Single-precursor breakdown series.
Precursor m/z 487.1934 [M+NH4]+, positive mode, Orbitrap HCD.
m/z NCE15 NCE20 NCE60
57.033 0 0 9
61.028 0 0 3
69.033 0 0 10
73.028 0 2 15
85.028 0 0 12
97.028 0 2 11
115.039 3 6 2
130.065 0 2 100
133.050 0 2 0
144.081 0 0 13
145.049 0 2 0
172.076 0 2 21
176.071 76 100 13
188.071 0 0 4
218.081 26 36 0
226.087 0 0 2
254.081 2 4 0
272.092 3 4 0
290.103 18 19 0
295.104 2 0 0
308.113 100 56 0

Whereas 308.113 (C15H18NO6+) is the most intense fragment under gentle conditions, 130.065 (C9H8N+) prevails under harsh ones.
Fragment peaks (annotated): 308.113 C15H18NO6+, 290.103 C15H16NO5+, 218.081 C12H12NO3+, 176.071 C10H10NO2+, 172.076 C11H10NO+, 144.081 C10H10N+, 130.065 C9H8N+, 97.028 C5H5O2+. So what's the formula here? C21H27NO11. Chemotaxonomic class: Indoles and derivatives / Indolyl carboxylic acids and derivatives. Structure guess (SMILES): O=C(O)Cc1cn(C2OCC(O)C(O)C2OC2OC(CO)C(O)C(O)C2O)c2ccccc12.
